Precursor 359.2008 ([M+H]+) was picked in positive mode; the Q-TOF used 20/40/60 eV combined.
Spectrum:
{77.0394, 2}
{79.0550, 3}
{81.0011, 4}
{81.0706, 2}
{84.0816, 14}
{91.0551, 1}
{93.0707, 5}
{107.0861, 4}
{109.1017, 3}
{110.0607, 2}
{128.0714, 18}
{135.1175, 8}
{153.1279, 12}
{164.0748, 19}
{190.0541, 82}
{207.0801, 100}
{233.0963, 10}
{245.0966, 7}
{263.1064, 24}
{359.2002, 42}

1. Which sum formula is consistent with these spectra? C17H30N2O4S
2. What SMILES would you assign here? CS(=O)(=O)C1CCCN(C(=O)NC2CCOC3(CCCCC3)C2)C1
